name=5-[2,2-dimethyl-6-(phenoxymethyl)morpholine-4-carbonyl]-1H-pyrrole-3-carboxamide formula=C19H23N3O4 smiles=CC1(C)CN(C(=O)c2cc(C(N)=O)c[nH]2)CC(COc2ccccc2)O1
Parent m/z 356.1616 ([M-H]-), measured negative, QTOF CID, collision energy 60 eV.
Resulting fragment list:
high, > 30 %: 93.035 | mid, 5–30 %: 108.033,109.041
CCS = 193.9
